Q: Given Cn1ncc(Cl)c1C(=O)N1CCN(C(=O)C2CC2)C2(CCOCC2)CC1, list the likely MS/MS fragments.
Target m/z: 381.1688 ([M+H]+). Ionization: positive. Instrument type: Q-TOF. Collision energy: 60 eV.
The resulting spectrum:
69.034 5 C4H5O+
77.039 8 C6H5+
79.055 12 C6H7+
81.071 14 C6H9+
87.995 2
91.055 4 C7H7+
93.071 2 C7H9+
112.076 11 C6H10NO+
143.001 100 C5H4ClN2O+
185.060 3
186.044 79 C7H9ClN3O+
CCS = 180.9
